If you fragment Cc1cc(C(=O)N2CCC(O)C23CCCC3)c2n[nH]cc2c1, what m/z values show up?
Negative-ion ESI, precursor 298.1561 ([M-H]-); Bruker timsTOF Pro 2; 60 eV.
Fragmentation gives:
(130.0543 148) (C8H6N2-), (131.0610 1000) (C8H7N2-), (156.0571 94) (C9H6N3-)
